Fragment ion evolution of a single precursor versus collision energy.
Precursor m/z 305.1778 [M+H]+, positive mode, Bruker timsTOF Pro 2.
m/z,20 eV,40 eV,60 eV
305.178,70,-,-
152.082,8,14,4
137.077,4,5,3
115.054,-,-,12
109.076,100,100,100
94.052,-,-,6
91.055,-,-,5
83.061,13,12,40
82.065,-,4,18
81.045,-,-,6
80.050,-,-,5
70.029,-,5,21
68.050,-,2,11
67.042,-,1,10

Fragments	152.082 C7H10N3O+; 115.054 C9H7+; 109.076 C6H9N2+; 83.061 C4H7N2+; 70.029 C3H4NO+
Formula	C16H21FN4O
Smiles	c1(C(C)NC(=O)NCCc2ccc(F)cc2C)cnn(C)c1
Name	1-[2-(4-fluoro-2-methylphenyl)ethyl]-3-[1-(1-methyl-1H-pyrazol-4-yl)ethyl]urea
